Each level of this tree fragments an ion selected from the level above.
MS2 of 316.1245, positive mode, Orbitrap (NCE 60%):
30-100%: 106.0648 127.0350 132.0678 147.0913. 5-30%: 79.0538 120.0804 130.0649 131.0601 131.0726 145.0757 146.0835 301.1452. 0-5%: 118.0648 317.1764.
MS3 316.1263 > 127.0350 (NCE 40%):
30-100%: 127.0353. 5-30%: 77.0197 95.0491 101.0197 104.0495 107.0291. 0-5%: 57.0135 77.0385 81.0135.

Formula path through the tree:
C17H16F2N3O+ -(C10H11N3O)-> C7H5F2+
Question: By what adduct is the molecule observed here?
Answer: [M+H]+
Question: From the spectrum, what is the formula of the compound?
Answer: C17H15F2N3O
Question: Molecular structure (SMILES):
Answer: Cn1cc(NC(=O)NCc2c(F)cccc2F)c2ccccc21
